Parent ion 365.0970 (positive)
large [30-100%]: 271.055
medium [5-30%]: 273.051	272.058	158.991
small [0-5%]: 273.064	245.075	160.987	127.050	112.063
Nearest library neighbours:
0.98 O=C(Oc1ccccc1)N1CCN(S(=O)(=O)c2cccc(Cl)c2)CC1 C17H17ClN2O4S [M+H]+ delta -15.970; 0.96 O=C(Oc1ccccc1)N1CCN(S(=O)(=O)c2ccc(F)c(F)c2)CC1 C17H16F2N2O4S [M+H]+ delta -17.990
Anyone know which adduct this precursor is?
[M+H]+
Give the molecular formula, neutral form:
C17H17FN2O4S
Interpreted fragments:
271.055 C11H12FN2O3S+, 158.991 C6H4FO2S+
What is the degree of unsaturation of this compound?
10
Detected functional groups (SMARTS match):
sulfonamide; carbamate; benzene ring; piperazine; aryl fluoride
SMILES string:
O=C(Oc1ccccc1)N1CCN(S(=O)(=O)c2ccc(F)cc2)CC1
Exam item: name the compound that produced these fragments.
phenyl 4-(4-fluorobenzenesulfonyl)piperazine-1-carboxylate
Instrument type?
Bruker timsTOF Pro 2
Energy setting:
20 eV
CCS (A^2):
179.7
